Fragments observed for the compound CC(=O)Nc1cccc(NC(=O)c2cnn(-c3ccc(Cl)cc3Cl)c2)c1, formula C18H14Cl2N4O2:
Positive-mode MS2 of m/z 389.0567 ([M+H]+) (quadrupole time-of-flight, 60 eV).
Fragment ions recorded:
INTENSE [over 30%]: 171.972 176.014 183.972 238.978 [C10H5Cl2N2O+]
MODERATE [5 to 30%]: 144.962 [C6H3Cl2+] 204.009 210.983 [C9H5Cl2N2+] 211.967
CCS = 205.0
